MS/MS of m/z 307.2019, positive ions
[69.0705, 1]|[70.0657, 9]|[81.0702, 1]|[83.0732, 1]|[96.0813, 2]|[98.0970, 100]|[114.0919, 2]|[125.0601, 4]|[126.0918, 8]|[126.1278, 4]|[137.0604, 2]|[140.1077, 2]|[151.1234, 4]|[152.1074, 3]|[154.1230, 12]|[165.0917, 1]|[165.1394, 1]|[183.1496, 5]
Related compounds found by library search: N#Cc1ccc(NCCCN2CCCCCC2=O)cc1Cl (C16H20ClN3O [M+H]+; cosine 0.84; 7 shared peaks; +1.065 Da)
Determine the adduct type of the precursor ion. [M+H]+
Proposed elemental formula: C17H26N2O3
Top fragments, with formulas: 154.1230 C9H16NO+, 98.0970 C6H12N+, 70.0657 C4H8N+
Output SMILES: C1CCC(C)(C(=O)NCC(C)Oc2cccc(OC)c2)CN1
Instrument: Bruker timsTOF Pro 2
CE: 40 eV
Collision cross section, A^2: 174.4
